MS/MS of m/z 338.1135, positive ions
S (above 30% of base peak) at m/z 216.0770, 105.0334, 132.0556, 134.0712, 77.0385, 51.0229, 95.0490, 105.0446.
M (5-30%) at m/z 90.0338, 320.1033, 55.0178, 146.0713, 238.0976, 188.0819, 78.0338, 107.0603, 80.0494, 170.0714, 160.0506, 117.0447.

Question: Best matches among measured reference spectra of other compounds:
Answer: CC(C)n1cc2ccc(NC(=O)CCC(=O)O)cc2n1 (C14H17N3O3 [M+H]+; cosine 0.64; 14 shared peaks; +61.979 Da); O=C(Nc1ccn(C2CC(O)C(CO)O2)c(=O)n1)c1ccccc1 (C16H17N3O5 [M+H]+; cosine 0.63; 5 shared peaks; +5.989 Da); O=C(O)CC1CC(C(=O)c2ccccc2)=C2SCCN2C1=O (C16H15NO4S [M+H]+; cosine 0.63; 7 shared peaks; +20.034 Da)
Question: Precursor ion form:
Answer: [M+H]+
Question: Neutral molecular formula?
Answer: C18H15N3O4
Question: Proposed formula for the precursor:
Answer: C18H16N3O4+
Question: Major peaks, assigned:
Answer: 216.0770 C11H10N3O2+; 134.0712 C7H8N3+; 132.0556 C7H6N3+; 105.0334 C7H5O+; 77.0385 C6H5+
Question: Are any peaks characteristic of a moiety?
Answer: 105.0334 = benzoyl, 77.0385 = phenyl
Question: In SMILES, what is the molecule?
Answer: O=C(O)CCC(=O)Nc1ccc2c(cnn2C(=O)c2ccccc2)c1
Question: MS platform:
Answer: Orbitrap ID-X, MSn scans merged into one pseudo-MS2
Question: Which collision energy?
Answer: NCE 15/20/40/60 merged
